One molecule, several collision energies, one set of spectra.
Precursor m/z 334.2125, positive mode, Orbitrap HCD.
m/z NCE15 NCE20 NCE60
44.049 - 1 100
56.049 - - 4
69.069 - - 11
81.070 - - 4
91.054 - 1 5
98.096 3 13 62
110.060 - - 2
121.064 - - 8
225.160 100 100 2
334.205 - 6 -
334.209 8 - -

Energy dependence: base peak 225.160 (C12H21N2O2+) at low CE -> 44.049 (C2H6N+) at high CE.
Adduct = [M+H]+
Formula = C18H27N3O3
Smiles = Cc1cc(OCC2CCCN(C(=O)NC3CCOCC3)C2)ccn1
